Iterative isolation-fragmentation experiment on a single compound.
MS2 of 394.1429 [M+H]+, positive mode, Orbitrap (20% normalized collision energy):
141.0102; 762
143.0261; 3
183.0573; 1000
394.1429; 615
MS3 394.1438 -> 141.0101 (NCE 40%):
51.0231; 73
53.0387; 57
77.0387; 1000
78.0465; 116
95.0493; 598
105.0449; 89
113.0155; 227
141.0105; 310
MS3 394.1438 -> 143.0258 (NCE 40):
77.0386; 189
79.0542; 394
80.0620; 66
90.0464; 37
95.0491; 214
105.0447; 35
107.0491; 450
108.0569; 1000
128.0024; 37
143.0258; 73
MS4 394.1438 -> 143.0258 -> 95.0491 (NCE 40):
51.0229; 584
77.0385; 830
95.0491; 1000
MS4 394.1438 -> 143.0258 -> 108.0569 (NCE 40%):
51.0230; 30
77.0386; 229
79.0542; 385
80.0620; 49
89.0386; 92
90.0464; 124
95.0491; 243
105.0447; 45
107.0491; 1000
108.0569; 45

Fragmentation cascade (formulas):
C21H21ClN5O+ -(C14H15N5)-> C7H6ClO+
C21H21ClN5O+ -(C14H13N5)-> C7H8ClO+ -(CHCl)-> C6H7O+
C21H21ClN5O+ -(C14H13N5)-> C7H8ClO+ -(Cl)-> C7H8O+
Provide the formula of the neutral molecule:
C21H20ClN5O
Resolved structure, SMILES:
CC(C)Oc1cc(Cl)ccc1CNc1cc(-c2ccccc2)nc2ncnn12
